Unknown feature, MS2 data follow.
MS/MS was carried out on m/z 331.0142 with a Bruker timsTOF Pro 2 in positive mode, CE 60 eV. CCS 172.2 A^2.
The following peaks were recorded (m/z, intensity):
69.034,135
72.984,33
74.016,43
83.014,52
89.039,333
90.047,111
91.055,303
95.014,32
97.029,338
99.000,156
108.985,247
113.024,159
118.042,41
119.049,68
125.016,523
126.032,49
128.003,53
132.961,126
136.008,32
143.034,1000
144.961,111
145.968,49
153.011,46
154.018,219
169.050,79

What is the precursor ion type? [M+H]+
Monoisotopic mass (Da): 330.0062
Report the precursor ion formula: C14H13Cl2O5+
Which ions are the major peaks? 154.018 C8H7ClO+; 143.034 C6H7O4+; 125.016 C7H6Cl+; 108.985 C6H2Cl+; 97.029 C5H5O2+
Write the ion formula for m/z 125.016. C7H6Cl+
Neutral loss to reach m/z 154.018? C6H6ClO4
Substructure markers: 125.016 = chlorobenzyl
Top-ranked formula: C14H12Cl2O5
How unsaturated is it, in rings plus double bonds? 8
Groups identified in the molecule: alcohol, benzene ring, aryl chloride
Annotation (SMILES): Clc1ccc(Cl)c(OCCOc2coc(CO)cc2=O)c1
